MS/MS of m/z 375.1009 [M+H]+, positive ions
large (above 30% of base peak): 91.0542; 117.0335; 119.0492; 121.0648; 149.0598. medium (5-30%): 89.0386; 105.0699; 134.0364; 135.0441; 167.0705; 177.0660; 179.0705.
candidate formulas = C18H18N2O5S (-0.1 ppm), C26H14O3 (-1.8 ppm), C10H18Cl2F2N8O (-3.3 ppm), C11H16ClFN10S (-4.4 ppm), C18H21ClF2O2S (+4.6 ppm); 78 CHNOPSFCl formulas within 5 ppm
formula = C18H18N2O5S
diagnostic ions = 135.0441 = methylenedioxybenzyl or methoxybenzoyl; 91.0542 = benzyl/tropylium
groups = ester; methoxy; aniline nitrogen; sulfonamide; benzene ring
smiles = COC(=O)c1ccc(OC)c(CN2C=NS(=O)(=O)c3ccc(C)cc32)c1
instrument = Orbitrap ID-X
collision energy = NCE 60%
